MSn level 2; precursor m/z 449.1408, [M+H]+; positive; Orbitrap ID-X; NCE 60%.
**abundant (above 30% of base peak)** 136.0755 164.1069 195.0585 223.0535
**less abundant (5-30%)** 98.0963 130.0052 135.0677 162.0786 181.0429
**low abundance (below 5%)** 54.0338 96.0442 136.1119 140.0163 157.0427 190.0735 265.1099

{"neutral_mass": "448.1336", "precursor_ion": "C21H26ClN4O3S+", "fragments": "223.0535 C10H11N2O2S+; 195.0585 C9H11N2OS+; 164.1069 C10H14NO+; 136.0755 C8H10NO+; 98.0963 C6H12N+", "formula": "C21H25ClN4O3S", "rdbe": "11", "groups": "amide; thioether; pyridine; piperidine; pyrimidine; aryl chloride", "smiles": "Cc1nc2n(c(=O)c1C)C(CC(=O)N1CCC(COc3ccncc3Cl)CC1)CS2"}
